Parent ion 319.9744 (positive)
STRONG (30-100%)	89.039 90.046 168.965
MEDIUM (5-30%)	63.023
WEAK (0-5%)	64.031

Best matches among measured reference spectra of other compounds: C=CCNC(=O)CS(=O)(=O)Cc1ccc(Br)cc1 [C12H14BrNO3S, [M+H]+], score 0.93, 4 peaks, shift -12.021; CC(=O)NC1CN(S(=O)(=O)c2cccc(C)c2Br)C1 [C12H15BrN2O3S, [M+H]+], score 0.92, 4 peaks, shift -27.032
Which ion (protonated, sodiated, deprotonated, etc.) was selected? [M+H]+
Elemental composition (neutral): C14H10BrNOS
SMILES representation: Brc1ccc(CSc2nc3ccccc3o2)cc1
MS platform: Orbitrap ID-X, MSn scans merged into one pseudo-MS2
CE: merged NCE 15/20/40/60
